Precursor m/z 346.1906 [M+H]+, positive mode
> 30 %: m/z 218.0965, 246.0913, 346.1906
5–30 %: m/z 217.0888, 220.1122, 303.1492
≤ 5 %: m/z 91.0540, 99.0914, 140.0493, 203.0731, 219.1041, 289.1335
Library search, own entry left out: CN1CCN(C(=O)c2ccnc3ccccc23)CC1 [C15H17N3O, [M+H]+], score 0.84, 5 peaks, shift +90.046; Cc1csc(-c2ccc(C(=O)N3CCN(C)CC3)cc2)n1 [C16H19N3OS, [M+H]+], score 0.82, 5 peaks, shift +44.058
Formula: C22H23N3O
Key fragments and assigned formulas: 303.1492 C20H19N2O+; 246.0913 C17H12NO+; 220.1122 C16H14N+; 218.0965 C16H12N+; 217.0888 C16H11N+
Total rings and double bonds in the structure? 13
2D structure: Cc1cccc(-c2cc(C(=O)N3CCN(C)CC3)c3ccccc3n2)c1
Instrument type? Orbitrap ID-X
CE: stepped or merged NCE 20/45/60
